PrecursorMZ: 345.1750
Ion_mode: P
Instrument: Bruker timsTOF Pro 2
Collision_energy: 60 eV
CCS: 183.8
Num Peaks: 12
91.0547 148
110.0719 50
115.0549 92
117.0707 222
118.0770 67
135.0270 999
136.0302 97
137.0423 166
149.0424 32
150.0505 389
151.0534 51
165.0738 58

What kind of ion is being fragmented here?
[M+H]+
Which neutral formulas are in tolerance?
C18H24N4OS (+1.9 ppm), C16H29N2O2PS (-2.9 ppm), C15H30F2O2S2 (+6.4 ppm), C17H23F3N2O2 (-10.0 ppm); 49 CHNOPSFCl formulas within 10 ppm
Empirical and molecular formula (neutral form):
C18H24N4OS
Unsaturation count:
9
SMILES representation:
CSc1ccccc1CC(C)NC1CCN(c2cnn(C)c2)C1=O
